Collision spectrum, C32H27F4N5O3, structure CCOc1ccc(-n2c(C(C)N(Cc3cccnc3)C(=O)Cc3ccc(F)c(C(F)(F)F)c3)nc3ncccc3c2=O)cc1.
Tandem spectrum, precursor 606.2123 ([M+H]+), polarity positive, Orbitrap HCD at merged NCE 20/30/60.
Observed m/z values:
	268.108(100) C15H14N3O2+
	135.091(52) C8H11N2+
	240.077(21) C13H10N3O2+
	92.049(20) C6H6N+
	94.065(8) C6H8N+
	121.039(8)
	239.069(6)
	93.057(5)
	402.193(4) C23H24N5O2+
	120.068(3)
	107.060(2) C6H7N2+
	606.213(2) C32H28F4N5O3+
	65.038(2) C5H5+
	118.065(2) C8H8N+
